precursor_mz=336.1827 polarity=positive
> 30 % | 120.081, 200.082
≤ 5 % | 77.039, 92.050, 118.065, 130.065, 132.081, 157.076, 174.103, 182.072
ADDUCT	[M+H]+
FORMULA	C19H21N5O
SMILES	Cc1cnccc1CCNC(=O)Nc1nn(C)cc1-c1ccccc1
INSTRUMENT	Bruker timsTOF Pro 2
COLLISION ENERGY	40 eV
CCS	186.7
